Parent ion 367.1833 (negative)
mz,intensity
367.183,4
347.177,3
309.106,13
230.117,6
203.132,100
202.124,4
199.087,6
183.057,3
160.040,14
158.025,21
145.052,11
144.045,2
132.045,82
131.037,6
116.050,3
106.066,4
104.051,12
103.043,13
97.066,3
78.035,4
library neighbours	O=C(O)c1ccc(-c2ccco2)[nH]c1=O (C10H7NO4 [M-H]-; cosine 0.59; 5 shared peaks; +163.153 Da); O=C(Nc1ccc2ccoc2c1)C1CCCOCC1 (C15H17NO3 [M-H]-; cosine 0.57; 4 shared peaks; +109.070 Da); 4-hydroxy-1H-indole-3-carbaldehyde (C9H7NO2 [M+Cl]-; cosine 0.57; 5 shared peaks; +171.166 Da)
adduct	[M-H]-
formula	C19H26F2N2O3
fragments	309.106 C15H15F2N2O3-; 203.132 C13H17NO-; 160.040 C9H6NO2-; 158.025 C9H4NO2-; 132.045 C8H6NO-
rdbe	7
smiles	c1cc(NC(=O)CC(C)(C)C)ccc1CC(=O)N1CCOCC(F)(F)C1
instrument	Bruker timsTOF Pro 2
collision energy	60 eV
ccs	191.0
